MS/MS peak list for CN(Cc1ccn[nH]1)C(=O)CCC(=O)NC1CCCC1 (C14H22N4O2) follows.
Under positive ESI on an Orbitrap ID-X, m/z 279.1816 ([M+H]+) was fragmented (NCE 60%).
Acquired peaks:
[81.0443]=100.0[C4H5N2+] [100.0389]=35.4[C4H6NO2+] [72.0440]=22.1[C3H6NO+] [114.0545]=16.9[C5H8NO2+] [99.0549]=16.9[C4H7N2O+] [69.0695]=13.4[C5H9+] [86.0596]=6.9[C4H8NO+] [44.0129]=4.3[CH2NO+]
